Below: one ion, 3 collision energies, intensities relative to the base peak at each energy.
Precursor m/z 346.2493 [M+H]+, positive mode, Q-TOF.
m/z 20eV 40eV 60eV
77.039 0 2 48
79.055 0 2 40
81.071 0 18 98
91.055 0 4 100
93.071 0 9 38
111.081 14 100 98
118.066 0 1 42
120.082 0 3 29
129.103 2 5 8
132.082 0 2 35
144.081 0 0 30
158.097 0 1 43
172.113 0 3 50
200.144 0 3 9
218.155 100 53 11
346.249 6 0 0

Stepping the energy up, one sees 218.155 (C14H20NO+) lose its lead to 91.055 (C7H7+).
Annotated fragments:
218.155 C14H20NO+, 172.113 C12H14N+, 158.097 C11H12N+, 144.081 C10H10N+, 132.082 C9H10N+, 120.082 C8H10N+, 118.066 C8H8N+, 111.081 C7H11O+
Give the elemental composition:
C20H31N3O2
Structure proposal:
CC1(CNc2ccccc2CN2CCCC(C(N)=O)C2)CCOCC1
Can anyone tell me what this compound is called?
1-[(2-{[(4-methyloxan-4-yl)methyl]amino}phenyl)methyl]piperidine-3-carboxamide
